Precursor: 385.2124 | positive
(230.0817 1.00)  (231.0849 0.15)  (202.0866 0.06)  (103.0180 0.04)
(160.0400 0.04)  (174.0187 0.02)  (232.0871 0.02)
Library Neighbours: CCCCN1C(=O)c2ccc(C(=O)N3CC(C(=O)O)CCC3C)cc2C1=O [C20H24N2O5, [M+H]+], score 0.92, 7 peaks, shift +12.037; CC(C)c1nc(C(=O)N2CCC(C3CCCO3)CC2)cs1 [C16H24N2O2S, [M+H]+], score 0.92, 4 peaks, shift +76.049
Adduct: [M+H]+
Candidate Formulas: C22H28N2O4 (+0.6 ppm), C22H34ClFS (-0.7 ppm), C20H25FN6O (-5.9 ppm), C14H29FN4O7 (+8.1 ppm); 66 CHNOPSFCl formulas within 10 ppm
Formula: C22H28N2O4
Smiles: CCCCN1C(=O)c2ccc(C(=O)N3CCC(C4CCOC4)CC3)cc2C1=O
Name: 2-butyl-5-[4-(oxolan-3-yl)piperidine-1-carbonyl]-2,3-dihydro-1H-isoindole-1,3-dione
Instrument: Bruker timsTOF Pro 2
Collision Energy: 40 eV
Ccs: 206.9
